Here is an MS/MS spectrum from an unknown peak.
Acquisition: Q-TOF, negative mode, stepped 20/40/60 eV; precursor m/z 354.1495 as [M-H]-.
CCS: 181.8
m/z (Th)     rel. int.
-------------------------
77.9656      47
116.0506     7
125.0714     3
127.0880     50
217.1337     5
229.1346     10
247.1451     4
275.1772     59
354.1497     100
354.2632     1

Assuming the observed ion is [M-H]-, M is 354.1495 + 1.0073 = 355.1568 Da.
Of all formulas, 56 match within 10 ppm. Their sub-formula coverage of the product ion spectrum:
C16H25N3O4S +0.6 ppm, 99%
C11H26ClN7O2S +3.0 ppm, 93%
C10H26N7O3PS +3.5 ppm, 96%
Best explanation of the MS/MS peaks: C16H25N3O4S (+0.6 ppm, RDBE 6).
With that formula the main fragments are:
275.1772 C16H23N2O2-, loss of HNO2S
247.1451 C14H19N2O2-, loss of C2H5NO2S
229.1346 C14H17N2O-, loss of C2H7NO3S
217.1337 C13H17N2O-, loss of C3H7NO3S
127.0880 C6H11N2O-, loss of C10H13NO3S
116.0506 C8H6N-, loss of C8H18N2O4S
77.9656 NO2S-, loss of C16H24N2O2
So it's CCOCc1ccccc1CNC(=O)C1CCN(S(N)(=O)=O)CC1, which fits C16H25N3O4S.
